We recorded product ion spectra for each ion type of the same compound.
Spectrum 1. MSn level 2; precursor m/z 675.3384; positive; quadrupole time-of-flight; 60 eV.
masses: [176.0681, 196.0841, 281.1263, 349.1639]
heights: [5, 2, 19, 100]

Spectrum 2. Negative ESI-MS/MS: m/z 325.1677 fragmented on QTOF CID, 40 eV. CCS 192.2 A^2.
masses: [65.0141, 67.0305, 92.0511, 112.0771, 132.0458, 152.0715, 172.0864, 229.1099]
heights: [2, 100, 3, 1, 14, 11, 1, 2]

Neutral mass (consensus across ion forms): 326.1746 from 675.3384 as [2M+Na]+; 326.1750 from 325.1677 as [M-H]-
Formula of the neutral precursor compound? C18H22N4O2. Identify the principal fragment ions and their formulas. from the [M-H]- precursor, 152.0715 C8H10NO2-; 132.0458 C8H6NO-; 67.0305 C3H3N2-. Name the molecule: 2-(cyclopentylformamido)-N-{4-[(1H-pyrazol-1-yl)methyl]phenyl}acetamide. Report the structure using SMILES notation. O=C(CNC(=O)C1CCCC1)Nc1ccc(Cn2cccn2)cc1.
